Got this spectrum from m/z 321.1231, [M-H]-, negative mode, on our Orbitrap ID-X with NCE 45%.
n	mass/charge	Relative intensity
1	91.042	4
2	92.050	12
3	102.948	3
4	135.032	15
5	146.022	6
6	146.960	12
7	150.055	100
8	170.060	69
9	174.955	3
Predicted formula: C19H18N2O3. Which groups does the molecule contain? ester; amide; methoxy; benzene ring; indole. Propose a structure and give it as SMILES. COC(=O)c1cccc(NC(=O)CCc2cccc3[nH]ccc23)c1. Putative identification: METHYL 3-[3-(1H-INDOL-4-YL)PROPANAMIDO]BENZOATE.
